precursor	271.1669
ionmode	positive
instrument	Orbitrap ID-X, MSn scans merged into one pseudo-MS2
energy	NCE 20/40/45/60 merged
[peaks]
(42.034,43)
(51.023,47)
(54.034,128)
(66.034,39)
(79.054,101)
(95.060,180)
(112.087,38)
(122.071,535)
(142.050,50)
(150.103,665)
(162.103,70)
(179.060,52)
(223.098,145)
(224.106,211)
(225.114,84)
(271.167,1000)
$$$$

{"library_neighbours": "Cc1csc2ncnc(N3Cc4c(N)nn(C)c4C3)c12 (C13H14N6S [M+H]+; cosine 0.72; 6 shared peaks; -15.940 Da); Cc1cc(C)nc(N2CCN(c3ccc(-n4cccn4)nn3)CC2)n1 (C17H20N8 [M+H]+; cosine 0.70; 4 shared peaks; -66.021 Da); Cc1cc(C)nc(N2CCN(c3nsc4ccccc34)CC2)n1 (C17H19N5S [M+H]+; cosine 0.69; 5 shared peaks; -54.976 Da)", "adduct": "[M+H]+", "neutral_mass": "270.1593", "candidate_formulas": "C16H21F3 (+0.3 ppm), C14H18N6 (+1.2 ppm), C10H23FN2O5 (+1.9 ppm), C11H19FN6O (-3.0 ppm), C13H22F4O (-3.9 ppm)", "formula": "C14H18N6", "fragments": "225.114 C13H13N4+, 224.106 C13H12N4+, 223.098 C13H11N4+, 162.103 C9H12N3+, 150.103 C8H12N3+, 122.071 C6H8N3+, 95.060 C5H7N2+, 42.034 C2H4N+", "smiles": "Cn1nc(N)c2c1CN(c1ncnc3c1CCCC3)C2"}
